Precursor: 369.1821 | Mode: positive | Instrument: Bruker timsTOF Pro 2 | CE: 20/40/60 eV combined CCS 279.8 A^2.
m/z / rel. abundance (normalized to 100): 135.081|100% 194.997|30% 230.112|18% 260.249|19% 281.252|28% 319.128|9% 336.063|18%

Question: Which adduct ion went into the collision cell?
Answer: [M+H]+
Question: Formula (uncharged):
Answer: C21H24N2O4
Question: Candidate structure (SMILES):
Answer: COc1cc(C)ccc1CNC(=O)C1CCCN1C(=O)c1ccccc1O
